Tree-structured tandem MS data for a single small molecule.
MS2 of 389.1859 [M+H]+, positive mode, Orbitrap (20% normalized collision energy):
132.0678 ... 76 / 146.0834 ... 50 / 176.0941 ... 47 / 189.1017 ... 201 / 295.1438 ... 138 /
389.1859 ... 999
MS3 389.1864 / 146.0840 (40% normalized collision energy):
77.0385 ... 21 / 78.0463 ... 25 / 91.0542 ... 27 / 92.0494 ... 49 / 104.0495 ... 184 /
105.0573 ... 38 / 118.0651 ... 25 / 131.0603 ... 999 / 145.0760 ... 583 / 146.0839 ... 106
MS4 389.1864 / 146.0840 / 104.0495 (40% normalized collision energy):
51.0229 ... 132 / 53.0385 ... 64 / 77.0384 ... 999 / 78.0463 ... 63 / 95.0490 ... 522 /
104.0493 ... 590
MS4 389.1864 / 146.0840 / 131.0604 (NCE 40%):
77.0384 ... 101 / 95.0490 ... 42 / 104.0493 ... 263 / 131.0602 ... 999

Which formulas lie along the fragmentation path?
C24H25N2O3+, minus C15H15O3 gives C9H10N2+, minus C2H4N gives C7H6N+
C24H25N2O3+, minus C15H15O3 gives C9H10N2+, minus CH3 gives C8H7N2+
- Candidate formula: C24H24N2O3
- Predicted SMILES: Cc1ccc(OCC(O)Cn2c(COc3ccccc3)nc3ccccc32)cc1
